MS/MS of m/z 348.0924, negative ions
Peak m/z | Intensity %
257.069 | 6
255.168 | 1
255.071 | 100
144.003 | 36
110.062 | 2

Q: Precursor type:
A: [M-H]-
Q: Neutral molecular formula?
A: C17H17ClFN3O2
Q: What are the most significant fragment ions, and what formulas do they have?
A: 255.071 C12H13ClFN2O-, 144.003 C6H4ClFN-
Q: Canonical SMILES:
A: O=C(Nc1ccc(F)c(Cl)c1)C1CCN(C(=O)c2ccc[nH]2)CC1
Q: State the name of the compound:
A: N-(3-chloro-4-fluorophenyl)-1-(1H-pyrrole-2-carbonyl)piperidine-4-carboxamide
Q: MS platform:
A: Bruker timsTOF Pro 2
Q: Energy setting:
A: 40 eV
Q: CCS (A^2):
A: 181.0
